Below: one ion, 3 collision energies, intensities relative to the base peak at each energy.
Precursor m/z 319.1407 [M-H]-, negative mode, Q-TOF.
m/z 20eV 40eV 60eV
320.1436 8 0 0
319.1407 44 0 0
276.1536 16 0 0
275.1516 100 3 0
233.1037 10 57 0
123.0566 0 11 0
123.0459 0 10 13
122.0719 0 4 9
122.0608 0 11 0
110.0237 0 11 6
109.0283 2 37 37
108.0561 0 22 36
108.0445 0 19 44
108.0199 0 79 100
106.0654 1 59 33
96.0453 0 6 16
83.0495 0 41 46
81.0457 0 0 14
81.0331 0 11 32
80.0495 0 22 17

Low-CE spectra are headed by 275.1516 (C14H19N4O2-); high-CE spectra are headed by 108.0199 (C4H2N3O-).
fragments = 275.1516 C14H19N4O2-; 123.0566 C6H7N2O-; 123.0459 C7H7O2-; 122.0608 C7H8NO-; 108.0561 C5H6N3-; 108.0445 C6H6NO-; 108.0199 C4H2N3O-; 106.0654 C7H8N-
formula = C15H20N4O4
name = 2-{4-[2-(3,5-dimethyl-1,2-oxazol-4-yl)propanamido]-1H-pyrazol-1-yl}-2-methylpropanoic acid
smiles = Cc1onc(C)c1C(C)C(=O)Nc1cnn(C(C)(C)C(=O)O)c1
